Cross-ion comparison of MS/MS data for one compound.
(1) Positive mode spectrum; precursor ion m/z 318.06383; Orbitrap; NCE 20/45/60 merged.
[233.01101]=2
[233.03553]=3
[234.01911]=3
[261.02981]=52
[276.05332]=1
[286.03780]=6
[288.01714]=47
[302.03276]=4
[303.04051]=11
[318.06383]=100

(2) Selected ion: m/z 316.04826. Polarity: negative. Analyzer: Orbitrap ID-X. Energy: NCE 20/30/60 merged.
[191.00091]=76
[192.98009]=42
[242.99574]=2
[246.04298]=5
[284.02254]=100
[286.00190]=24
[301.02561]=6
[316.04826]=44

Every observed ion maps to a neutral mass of 317.0566 from 318.06383 as [M+H]+, 317.0555 from 316.04826 as [M-H]-.
Question: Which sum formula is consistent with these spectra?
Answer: C15H12ClN3O3
Question: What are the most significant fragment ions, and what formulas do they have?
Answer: from the [M+H]+ precursor, 303.04051 C14H10ClN3O3+, 302.03276 C14H9ClN3O3+, 288.01714 C13H7ClN3O3+, 286.03780 C14H9ClN3O2+
Question: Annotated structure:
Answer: COc1c(Cl)cc(-c2nc3ncccc3o2)cc1NC(C)=O
